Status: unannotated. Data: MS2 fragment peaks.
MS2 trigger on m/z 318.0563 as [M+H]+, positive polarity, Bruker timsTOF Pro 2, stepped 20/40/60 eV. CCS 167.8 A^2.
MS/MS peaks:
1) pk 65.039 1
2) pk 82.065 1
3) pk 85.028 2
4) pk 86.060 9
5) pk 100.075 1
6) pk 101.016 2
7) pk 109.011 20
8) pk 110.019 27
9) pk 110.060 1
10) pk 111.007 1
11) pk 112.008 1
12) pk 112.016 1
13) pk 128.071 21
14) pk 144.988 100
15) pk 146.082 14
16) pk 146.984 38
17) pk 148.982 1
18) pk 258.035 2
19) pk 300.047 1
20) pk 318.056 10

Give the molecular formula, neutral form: C13H16ClNO4S
Give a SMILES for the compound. CC(C(=O)N1CCOC(CC(=O)O)C1)c1ccc(Cl)s1
Give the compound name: 2-{4-[2-(5-chlorothiophen-2-yl)propanoyl]morpholin-2-yl}acetic acid
